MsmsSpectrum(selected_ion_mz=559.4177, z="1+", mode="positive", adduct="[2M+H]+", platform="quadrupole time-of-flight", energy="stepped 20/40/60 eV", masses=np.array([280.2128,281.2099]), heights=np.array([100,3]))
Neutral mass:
279.2059
Best-fit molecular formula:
C14H25N5O
Proposed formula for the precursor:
C28H51N10O2+
Top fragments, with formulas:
280.2128 C14H26N5O+
